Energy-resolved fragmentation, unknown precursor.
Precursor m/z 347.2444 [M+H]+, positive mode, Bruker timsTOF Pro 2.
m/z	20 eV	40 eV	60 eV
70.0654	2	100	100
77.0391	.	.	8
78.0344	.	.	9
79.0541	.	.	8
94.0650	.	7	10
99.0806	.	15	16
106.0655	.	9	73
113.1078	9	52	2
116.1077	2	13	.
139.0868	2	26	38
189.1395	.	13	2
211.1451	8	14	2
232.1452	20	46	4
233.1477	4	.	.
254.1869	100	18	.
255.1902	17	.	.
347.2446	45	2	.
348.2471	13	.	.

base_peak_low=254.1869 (C13H24N3O2+); base_peak_high=70.0654 (C4H8N+)
1. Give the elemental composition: C19H30N4O2
2. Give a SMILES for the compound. CC(NC(=O)NC1CCN(CCc2ccncc2)CC1)C1CCCO1
